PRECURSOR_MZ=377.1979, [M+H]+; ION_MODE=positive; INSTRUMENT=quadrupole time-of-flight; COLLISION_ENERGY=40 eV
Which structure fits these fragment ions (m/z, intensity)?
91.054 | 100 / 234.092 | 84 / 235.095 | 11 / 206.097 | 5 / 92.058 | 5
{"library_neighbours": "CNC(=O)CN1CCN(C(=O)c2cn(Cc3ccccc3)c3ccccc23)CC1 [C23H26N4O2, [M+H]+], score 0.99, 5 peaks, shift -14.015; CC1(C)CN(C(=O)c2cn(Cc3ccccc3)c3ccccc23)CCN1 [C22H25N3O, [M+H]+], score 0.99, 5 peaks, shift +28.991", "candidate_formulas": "C15H29F4N2O2P (+0.9 ppm), C22H24N4O2 (+1.9 ppm), C12H31ClFN6O2P (-3.3 ppm), C13H31Cl2FN6O (-3.8 ppm), C12H30FN4O6P (+5.1 ppm); 70 CHNOPSFCl formulas within 10 ppm", "formula": "C22H24N4O2", "fragments": "234.092 C16H12NO+, 206.097 C15H12N+, 91.054 C7H7+", "diagnostic_ions": "91.054 = benzyl/tropylium", "rdbe": "13", "smiles": "NC(=O)CN1CCN(C(=O)c2cn(Cc3ccccc3)c3ccccc23)CC1", "name": "2-[4-(1-benzyl-1H-indole-3-carbonyl)piperazin-1-yl]acetamide"}
